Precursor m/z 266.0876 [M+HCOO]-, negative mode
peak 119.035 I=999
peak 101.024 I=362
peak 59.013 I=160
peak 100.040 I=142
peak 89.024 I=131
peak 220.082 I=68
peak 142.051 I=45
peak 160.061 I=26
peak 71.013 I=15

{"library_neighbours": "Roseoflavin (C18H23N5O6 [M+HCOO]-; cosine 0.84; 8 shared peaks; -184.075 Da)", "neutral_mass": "221.0899", "candidate_formulas": "C8H15NO6 (-2.4 ppm), C7H10F3N5 (+2.6 ppm), C9H16FNO2S (+3.7 ppm)", "formula": "C8H15NO6", "fragments": "119.035 C4H7O4-, 101.024 C4H5O3-, 100.040 C4H6NO2-, 89.024 C3H5O3-, 59.013 C2H3O2-", "class": "Carbohydrates and carbohydrate conjugates", "groups": "amide; alcohol", "smiles": "CC(=O)NC1C(O)OC(CO)C(O)C1O", "reported_from": "Homo sapiens, Escherichia coli, Caenorhabditis elegans", "instrument": "Orbitrap ID-X", "collision_energy": "NCE 15%"}
